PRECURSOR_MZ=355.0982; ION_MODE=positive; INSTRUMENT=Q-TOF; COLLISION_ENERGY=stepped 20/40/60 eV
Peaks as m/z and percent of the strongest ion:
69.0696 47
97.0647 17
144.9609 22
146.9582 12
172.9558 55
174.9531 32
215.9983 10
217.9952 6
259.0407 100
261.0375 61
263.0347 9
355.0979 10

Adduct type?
[M+H]+
Molecular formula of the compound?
C17H20Cl2N2O2
Please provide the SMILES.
Clc1cc(Cl)cc(C(=O)N2CCN(C(=O)C3CCCC3)CC2)c1
